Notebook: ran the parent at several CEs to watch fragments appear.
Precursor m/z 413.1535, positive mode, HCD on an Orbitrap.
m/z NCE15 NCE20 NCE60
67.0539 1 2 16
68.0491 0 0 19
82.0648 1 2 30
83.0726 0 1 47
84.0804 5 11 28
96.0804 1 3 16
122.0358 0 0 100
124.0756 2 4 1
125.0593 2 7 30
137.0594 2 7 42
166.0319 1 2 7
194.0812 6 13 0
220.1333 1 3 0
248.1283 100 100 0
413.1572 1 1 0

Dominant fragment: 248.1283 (C14H18NO3+) at low energy, 122.0358 (C7H6O2+) at high energy.
{"adduct": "[M+H]+", "fragments": "248.1283 C14H18NO3+; 194.0812 C10H12NO3+; 137.0594 C8H9O2+; 125.0593 C7H9O2+; 122.0358 C7H6O2+; 96.0804 C6H10N+; 84.0804 C5H10N+; 83.0726 C5H9N+", "formula": "C22H24N2O4S", "smiles": "COc1ccccc1OCC(=O)N1CCC(Oc2nc3c(C)cccc3s2)CC1"}
